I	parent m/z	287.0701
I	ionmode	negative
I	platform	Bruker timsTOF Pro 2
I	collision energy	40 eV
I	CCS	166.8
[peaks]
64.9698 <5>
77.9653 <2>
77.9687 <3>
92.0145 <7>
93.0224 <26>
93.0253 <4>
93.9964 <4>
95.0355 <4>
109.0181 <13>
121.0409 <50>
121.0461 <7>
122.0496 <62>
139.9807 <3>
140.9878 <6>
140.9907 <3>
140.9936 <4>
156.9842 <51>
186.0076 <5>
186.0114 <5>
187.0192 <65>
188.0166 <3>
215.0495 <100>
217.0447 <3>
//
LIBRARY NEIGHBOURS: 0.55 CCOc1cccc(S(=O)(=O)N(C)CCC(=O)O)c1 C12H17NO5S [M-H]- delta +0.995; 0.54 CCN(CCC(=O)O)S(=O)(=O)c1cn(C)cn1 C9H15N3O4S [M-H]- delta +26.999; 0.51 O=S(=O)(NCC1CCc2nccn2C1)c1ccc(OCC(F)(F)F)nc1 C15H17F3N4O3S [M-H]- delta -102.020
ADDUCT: [M-H]-
FORMULA: C11H16N2O5S
PRECURSOR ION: C11H15N2O5S-
RDBE: 5
GROUPS: carboxylic acid, sulfonamide, pyridine
SMILES: n1cc(S(=O)(=O)N(C)CCC(=O)O)ccc1OCC
